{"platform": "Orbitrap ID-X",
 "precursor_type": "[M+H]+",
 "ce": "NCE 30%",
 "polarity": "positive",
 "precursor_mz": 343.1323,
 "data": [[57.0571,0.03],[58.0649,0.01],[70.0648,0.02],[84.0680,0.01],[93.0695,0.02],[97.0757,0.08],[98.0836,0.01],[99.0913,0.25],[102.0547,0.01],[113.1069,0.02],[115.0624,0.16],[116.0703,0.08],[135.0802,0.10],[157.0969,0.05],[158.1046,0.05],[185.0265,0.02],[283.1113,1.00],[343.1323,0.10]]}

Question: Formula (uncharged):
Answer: C15H22N2O5S
Question: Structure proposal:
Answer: COc1ccc(C)cc1S(=O)(=O)N1CCN(CCC(=O)O)CC1
